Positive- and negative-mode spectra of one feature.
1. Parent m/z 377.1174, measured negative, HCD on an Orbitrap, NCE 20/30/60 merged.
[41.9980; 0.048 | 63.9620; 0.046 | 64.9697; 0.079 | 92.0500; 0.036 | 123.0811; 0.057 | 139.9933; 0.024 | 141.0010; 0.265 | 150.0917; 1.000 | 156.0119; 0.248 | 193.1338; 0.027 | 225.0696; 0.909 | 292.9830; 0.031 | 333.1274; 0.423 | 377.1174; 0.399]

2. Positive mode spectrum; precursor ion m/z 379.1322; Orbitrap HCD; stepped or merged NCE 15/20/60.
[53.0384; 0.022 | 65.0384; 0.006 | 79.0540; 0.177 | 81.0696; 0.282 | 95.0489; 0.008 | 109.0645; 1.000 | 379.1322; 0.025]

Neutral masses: 378.1247 from 377.1174 as [M-H]-; 378.1249 from 379.1322 as [M+H]+.
{"formula": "C18H22N2O5S", "fragments": "from the [M+H]+ precursor, 109.0645 C7H9O+; 81.0696 C6H9+; 79.0540 C6H7+", "smiles": "CC1=C(C(=O)N2CCN(S(=O)(=O)c3ccc(C(=O)O)cc3)CC2)CCC1"}
